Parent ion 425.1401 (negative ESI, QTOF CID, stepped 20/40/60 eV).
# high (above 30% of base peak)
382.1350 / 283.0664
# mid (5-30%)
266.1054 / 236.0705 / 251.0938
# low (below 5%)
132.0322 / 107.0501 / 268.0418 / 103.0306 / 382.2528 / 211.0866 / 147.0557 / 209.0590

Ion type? [M-H]-. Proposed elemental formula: C20H22N6O3S. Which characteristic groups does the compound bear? amide, imide, methoxy, urea, thioether, benzene ring, pyridine. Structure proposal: COc1ccc(-n2c(SC(C(=O)NC(N)=O)C(C)C)nnc2-c2ccncc2)cc1.
